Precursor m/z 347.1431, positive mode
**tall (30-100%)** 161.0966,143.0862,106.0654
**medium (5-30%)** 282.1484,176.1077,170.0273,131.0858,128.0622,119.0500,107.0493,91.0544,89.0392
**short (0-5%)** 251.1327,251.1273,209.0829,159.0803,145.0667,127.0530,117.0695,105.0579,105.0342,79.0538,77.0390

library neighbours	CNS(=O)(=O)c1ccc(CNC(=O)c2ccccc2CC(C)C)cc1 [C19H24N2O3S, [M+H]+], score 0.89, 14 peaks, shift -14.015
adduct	[M+H]+
neutral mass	346.1351
candidate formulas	C26H18O (+0.2 ppm), C18H22N2O3S (+2.1 ppm), C12H24F2N2O5S (-4.6 ppm); 79 CHNOPSFCl formulas within 10 ppm
formula	C18H22N2O3S
fragments	176.1077 C11H14NO+; 170.0273 C7H8NO2S+; 161.0966 C11H13O+; 143.0862 C11H11+; 128.0622 C10H8+; 107.0493 C7H7O+; 106.0654 C7H8N+; 91.0544 C7H7+
diagnostic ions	91.0544 = benzyl/tropylium; 77.0390 = phenyl
groups	amide, sulfonamide, benzene ring
smiles	c1ccc(CC(C)C)c(C(=O)NCc2ccc(S(N)(=O)=O)cc2)c1
instrument	Bruker timsTOF Pro 2
collision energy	40 eV
ccs	188.4
